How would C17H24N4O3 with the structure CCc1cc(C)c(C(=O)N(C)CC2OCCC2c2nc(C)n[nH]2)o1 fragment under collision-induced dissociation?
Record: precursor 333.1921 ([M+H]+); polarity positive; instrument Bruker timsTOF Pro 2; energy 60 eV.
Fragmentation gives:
**large [above 30% of base peak]** 137.0601
**medium [5-30%]** 79.0546	81.0702	94.0415	122.0366	124.0874	136.0874
**small [below 5%]** 77.0391	95.0617	121.0639	122.0718	164.0828	166.0978
